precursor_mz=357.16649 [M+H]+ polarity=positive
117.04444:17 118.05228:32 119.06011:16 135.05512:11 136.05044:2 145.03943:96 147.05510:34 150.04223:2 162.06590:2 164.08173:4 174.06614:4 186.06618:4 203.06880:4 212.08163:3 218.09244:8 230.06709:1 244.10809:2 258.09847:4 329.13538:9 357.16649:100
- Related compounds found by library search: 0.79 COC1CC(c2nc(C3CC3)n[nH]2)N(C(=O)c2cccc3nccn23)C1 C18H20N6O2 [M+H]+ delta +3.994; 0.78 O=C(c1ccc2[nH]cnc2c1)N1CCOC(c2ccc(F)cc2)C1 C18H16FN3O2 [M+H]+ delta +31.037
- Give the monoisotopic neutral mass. 356.1597
- Which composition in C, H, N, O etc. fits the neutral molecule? C17H20N6O3
- Annotated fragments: 147.05510 C8H7N2O+; 145.03943 C8H5N2O+; 119.06011 C7H7N2+; 118.05228 C7H6N2+; 117.04444 C7H5N2+
- Structure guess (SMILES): CCn1c(C2CC(OC)CN2C(=O)c2ccc3nccn3c2)n[nH]c1=O
- Instrument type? Orbitrap ID-X
- Collision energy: stepped or merged NCE 20/45/60
